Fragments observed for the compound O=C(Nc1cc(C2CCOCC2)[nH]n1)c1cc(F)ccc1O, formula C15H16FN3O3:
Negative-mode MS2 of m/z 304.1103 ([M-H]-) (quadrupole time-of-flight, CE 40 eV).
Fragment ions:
**HIGH, 30-100%** 111.0257 / 136.0886 / 162.0679 / 192.0784 / 286.1007 / 304.1113
**MID, 5-30%** 136.0210 / 166.0989 / 174.0677 / 241.0650 / 256.0904 / 268.0893
